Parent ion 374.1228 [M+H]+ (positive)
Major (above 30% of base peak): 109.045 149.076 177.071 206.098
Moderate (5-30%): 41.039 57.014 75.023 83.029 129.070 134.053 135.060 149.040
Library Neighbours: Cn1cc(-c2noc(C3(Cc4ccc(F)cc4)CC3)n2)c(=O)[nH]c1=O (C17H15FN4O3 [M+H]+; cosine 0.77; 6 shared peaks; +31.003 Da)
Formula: C20H20FNO3S
Precursor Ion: C20H21FNO3S+
Rdbe: 11
Class: Organoheterocyclic compounds / Thienopyridines
Name: Prasugrel
Smiles: CC(=O)Oc1cc2c(s1)CCN(C(C(=O)C1CC1)c1ccccc1F)C2
Instrument: Orbitrap ID-X, MSn scans merged into one pseudo-MS2
Collision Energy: merged NCE 20/30/40/60
